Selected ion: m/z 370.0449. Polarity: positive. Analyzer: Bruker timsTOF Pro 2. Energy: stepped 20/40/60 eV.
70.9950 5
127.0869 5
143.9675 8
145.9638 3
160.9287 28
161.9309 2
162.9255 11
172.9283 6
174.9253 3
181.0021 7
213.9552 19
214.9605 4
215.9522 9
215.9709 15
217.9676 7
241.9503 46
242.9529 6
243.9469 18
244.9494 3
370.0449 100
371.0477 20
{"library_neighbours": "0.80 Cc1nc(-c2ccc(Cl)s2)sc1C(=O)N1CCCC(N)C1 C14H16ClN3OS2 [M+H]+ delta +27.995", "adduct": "[M+H]+", "formula": "C15H16ClN3O2S2", "fragments": "241.9503 C9H5ClNOS2+, 215.9709 C8H7ClNS2+, 213.9552 C8H5ClNS2+, 127.0869 C6H11N2O+", "rdbe": "9", "smiles": "c1(-c2ccc(Cl)s2)nc(C)c(C(=O)N2CCNC(=O)C2(C)C)s1"}
